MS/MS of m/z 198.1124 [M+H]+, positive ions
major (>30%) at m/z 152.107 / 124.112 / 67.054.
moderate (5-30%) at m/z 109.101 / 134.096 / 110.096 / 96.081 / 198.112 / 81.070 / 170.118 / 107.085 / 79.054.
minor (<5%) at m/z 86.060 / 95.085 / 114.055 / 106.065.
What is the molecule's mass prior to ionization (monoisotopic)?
197.1052
Candidate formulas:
C10H15NO3 (-0.4 ppm), C8H17F2NS (+0.7 ppm), C5H16ClN5O (+4.0 ppm)
Based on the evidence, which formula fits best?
C10H15NO3
Predicted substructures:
carboxylic acid, lactam, pyrrolidine
Please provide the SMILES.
C1(=O)CCCCC2(C(=O)O)CCCN12
Instrument:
Orbitrap ID-X
Energy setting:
45% (normalized)
